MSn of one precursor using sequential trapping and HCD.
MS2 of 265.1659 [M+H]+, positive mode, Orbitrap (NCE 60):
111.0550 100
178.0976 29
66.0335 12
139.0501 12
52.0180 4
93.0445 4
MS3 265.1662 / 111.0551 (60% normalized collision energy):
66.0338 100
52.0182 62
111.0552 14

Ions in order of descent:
C13H21N4O2+, minus C8H14N2O gives C5H7N2O+
Question: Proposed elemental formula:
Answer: C13H20N4O2
Question: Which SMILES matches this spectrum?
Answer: O1CCN(CCN(C)C(=O)c2cnc(C)cn2)CC1
Question: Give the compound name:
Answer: N,5-dimethyl-N-[2-(morpholin-4-yl)ethyl]pyrazine-2-carboxamide
